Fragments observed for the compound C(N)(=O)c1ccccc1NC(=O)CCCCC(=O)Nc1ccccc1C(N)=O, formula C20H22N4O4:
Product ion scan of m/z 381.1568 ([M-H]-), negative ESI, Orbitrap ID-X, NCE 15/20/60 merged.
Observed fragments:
Product m/z	41.998	117.045	135.055	159.055	227.081	345.133	363.144	381.154
relative abundance	108	807	86	270	250	999	302	72
ion	CNO-	C7H5N2-	C7H7N2O-	C9H7N2O-	C13H11N2O2-	C20H17N4O2-	C20H19N4O3-	C20H21N4O4-
